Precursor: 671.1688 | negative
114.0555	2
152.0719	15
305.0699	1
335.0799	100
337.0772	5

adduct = [2M-H]-
neutral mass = 336.0877
formula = C16H17ClN2O4
smiles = O=C(O)C1CCN(C(=O)C2CC(=O)N(c3ccc(Cl)cc3)C2)C1
instrument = Bruker timsTOF Pro 2
collision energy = 40 eV
ccs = 247.7
